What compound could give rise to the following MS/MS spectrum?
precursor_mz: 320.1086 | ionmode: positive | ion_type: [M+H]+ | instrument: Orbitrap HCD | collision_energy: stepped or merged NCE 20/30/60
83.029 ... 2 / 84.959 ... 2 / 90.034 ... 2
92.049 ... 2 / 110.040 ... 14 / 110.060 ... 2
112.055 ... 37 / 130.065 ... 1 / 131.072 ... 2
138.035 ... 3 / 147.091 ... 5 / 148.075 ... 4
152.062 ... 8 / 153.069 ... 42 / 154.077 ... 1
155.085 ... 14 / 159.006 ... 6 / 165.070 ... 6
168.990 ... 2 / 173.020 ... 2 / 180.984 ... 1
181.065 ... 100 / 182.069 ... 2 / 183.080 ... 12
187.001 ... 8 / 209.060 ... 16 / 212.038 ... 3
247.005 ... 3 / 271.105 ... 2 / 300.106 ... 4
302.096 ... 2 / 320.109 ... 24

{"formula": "C20H14FNO2", "smiles": "O=C(Cc1coc2ccc3ccccc3c12)Nc1ccccc1F", "name": "N-(2-fluorophenyl)-2-naphtho[2,1-b]furan-1-ylacetamide"}
